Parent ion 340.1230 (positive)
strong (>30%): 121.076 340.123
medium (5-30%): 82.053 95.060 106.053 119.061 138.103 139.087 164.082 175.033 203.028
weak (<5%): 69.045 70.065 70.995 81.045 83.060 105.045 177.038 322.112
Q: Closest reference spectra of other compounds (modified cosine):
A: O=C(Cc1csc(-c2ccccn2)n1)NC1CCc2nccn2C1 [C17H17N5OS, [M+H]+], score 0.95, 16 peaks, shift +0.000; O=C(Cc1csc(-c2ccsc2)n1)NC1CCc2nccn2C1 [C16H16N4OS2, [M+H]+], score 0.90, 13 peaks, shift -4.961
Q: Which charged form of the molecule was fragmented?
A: [M+H]+
Q: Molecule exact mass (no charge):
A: 339.1154
Q: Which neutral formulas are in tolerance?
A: C17H17N5OS (+1.0 ppm), C9H18F5N5OS (+1.5 ppm), C14H18FN5O2S (-2.4 ppm), C12H12F3N9 (-3.1 ppm), C14H18ClF4N3 (+9.4 ppm); 64 CHNOPSFCl formulas within 10 ppm
Q: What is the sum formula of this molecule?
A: C17H17N5OS
Q: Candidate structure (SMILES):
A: n12ccnc1CCC(NC(=O)Cc1csc(-c3cccnc3)n1)C2
Q: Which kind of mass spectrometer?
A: Bruker timsTOF Pro 2
Q: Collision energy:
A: stepped 20/40/60 eV
Q: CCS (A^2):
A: 172.4
